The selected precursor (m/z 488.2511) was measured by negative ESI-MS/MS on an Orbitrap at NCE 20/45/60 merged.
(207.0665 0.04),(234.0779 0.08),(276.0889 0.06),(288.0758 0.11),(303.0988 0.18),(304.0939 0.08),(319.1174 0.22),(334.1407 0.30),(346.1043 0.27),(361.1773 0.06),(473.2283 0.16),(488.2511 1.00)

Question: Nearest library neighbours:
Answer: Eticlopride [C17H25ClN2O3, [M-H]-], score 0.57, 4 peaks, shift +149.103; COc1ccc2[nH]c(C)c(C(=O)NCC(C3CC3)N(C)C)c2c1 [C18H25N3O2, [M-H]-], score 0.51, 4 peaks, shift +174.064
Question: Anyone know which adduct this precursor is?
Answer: [M-H]-
Question: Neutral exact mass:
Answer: 489.2601
Question: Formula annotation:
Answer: C25H31N9O2
Question: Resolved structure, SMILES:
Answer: COc1nn(C)cc1Nc1nccc(-c2c[nH]c3c(NC(=O)C(C)N4CCN(C)CC4)cccc23)n1
Question: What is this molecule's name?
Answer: golidocitinib
